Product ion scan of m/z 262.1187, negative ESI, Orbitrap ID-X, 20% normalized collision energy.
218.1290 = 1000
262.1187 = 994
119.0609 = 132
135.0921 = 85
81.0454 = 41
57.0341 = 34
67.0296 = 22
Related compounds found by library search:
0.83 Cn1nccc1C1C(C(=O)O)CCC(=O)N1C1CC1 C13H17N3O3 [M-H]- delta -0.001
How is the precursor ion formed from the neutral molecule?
[M-H]-
Neutral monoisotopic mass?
263.1270
Proposed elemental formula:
C13H17N3O3
Parent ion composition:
C13H16N3O3-
Which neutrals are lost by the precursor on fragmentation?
CO2 (carbon dioxide) to 218.1290
What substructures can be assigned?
carboxylic acid; lactam; imidazole
Translate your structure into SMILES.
Cn1cncc1C1C(C(=O)O)CCC(=O)N1C1CC1
